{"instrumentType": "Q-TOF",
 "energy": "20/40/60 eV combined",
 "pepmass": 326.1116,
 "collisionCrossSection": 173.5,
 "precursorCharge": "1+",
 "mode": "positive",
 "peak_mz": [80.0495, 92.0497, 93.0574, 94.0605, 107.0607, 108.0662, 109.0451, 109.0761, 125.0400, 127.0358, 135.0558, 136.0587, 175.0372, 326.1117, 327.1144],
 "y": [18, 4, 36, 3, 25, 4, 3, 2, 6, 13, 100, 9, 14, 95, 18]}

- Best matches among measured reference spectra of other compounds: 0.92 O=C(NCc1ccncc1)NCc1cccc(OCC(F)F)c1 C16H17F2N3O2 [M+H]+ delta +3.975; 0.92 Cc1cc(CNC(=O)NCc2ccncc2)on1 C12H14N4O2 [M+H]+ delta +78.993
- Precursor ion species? [M+H]+
- neutral_monoisotopic_mass: 325.1038
- Molecular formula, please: C15H14F3N3O2
- Which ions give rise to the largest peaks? 135.0558 C7H7N2O+; 107.0607 C6H7N2+; 93.0574 C6H7N+
- Report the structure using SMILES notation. O=C(NCc1ccncc1)NCc1c(F)cccc1OC(F)F
